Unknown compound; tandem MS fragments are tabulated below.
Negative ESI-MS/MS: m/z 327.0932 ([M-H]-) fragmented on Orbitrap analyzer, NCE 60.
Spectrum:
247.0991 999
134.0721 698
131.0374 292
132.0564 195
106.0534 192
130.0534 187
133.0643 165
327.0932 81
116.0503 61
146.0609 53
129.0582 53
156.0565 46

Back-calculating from [M-H]-, 327.0932 + 1.0073 yields a neutral mass of 328.1005 Da.
formula_candidates=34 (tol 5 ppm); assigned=C16H16N4O2S; error=+3.3 ppm; rdbe=11
Fragment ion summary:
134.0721 C7H8N3-, loss of C9H7NO2S
133.0643 C7H7N3-, loss of C9H8NO2S
132.0564 C7H6N3-, loss of C9H9NO2S
129.0582 C9H7N-, loss of C7H8N3O2S
116.0503 C8H6N-, loss of C8H9N3O2S
106.0534 C6H6N2-, loss of C10H9N2O2S
Solution: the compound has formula C16H16N4O2S and SMILES Cn1ccc2cccc(S(=O)(=O)Nc3cnc(C4CC4)nc3)c21.
